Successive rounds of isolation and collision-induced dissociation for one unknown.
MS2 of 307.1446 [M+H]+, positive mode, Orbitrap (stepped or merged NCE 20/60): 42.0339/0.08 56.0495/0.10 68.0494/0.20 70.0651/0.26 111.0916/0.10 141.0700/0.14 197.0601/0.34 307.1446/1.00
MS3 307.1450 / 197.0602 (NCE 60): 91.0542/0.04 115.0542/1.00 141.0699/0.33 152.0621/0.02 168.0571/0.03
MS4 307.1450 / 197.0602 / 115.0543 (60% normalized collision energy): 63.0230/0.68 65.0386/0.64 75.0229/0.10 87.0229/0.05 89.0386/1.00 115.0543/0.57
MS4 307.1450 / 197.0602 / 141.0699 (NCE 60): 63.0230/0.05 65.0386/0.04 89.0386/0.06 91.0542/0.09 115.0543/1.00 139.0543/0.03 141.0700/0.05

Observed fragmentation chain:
C19H19N2O2+, minus C6H10N2 gives C13H9O2+, minus C2O2 gives C11H9+
- Molecular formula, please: C19H18N2O2
- Identify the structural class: Piperazines
- Tentative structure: O=c1cc(N2CCNCC2)oc2c(-c3ccccc3)cccc12
